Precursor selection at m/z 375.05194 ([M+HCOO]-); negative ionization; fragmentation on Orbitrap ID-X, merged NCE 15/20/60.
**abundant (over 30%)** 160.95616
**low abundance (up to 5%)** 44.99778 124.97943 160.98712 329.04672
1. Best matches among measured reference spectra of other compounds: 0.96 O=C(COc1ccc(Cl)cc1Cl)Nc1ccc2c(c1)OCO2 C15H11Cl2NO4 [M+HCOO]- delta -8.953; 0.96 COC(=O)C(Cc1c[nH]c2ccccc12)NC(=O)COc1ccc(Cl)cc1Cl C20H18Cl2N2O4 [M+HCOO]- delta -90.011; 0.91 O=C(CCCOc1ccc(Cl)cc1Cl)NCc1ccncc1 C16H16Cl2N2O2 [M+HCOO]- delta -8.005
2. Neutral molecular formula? C14H16Cl2N2O3
3. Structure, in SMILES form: O=C1CCCC(C(=O)NCCOc2cccc(Cl)c2Cl)N1
